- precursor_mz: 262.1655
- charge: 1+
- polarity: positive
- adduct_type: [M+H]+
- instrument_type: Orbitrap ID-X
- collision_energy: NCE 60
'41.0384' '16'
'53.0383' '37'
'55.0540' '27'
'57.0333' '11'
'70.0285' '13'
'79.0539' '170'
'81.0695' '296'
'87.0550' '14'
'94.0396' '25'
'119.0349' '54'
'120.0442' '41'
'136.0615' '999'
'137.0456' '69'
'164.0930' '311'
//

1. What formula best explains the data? C13H19N5O
2. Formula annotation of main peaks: 164.0930 C7H10N5+; 136.0615 C5H6N5+; 119.0349 C5H3N4+; 81.0695 C6H9+; 79.0539 C6H7+
3. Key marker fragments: 136.0615 = protonated adenine
4. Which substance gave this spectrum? (1r,4r)-4-[(9-ethyl-9H-purin-6-yl)amino]cyclohexan-1-ol
5. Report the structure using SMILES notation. CCn1cnc2c(NC3CCC(O)CC3)ncnc21
